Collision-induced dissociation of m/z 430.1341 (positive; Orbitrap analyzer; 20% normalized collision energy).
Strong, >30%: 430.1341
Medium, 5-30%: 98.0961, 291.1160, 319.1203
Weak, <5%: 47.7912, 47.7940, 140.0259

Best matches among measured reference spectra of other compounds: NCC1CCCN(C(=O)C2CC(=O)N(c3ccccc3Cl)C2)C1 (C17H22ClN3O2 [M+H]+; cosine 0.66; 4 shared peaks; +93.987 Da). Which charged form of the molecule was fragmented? [M+H]+. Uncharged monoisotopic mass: 429.1278. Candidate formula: C22H24ClN3O2S. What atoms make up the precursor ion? C22H25ClN3O2S+. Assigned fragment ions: 319.1203 C17H20ClN2O2+; 291.1160 C15H19N2O2S+; 98.0961 C6H12N+. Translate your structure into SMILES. O=C(C1CC(=O)N(c2ccc(Cl)cc2)C1)N1CCC(CSc2ccccn2)CC1.
